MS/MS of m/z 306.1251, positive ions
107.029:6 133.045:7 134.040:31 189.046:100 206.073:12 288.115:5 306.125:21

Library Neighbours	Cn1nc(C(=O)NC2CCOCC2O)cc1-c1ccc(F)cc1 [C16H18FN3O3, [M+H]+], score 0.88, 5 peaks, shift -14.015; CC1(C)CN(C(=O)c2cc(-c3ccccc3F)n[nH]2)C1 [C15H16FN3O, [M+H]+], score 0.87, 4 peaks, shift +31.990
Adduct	[M+H]+
Neutral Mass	305.1176
Candidate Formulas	C15H16FN3O3 (+0.8 ppm), C8H22ClFN5O2P (-1.8 ppm), C12H20ClF4NO (+2.8 ppm); 41 CHNOPSFCl formulas within 10 ppm
Formula	C15H16FN3O3
Fragments	288.115 C15H15FN3O2+, 206.073 C10H9FN3O+, 189.046 C10H6FN2O+
Smiles	C1(O)CC(NC(=O)c2cc(-c3ccccc3F)n[nH]2)CC1O
Instrument	Bruker timsTOF Pro 2
Collision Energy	20/40/60 eV combined
Ccs	174.9
